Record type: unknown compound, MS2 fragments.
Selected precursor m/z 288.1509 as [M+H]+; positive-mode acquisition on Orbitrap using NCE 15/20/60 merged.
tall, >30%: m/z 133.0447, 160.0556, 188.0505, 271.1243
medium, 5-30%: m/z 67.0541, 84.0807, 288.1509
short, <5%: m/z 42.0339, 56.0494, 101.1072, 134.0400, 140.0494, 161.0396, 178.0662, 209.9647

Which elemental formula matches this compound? C16H18FN3O. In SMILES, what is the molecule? NC(CNC(=O)c1c[nH]cc1-c1ccc(F)cc1)C1CC1.
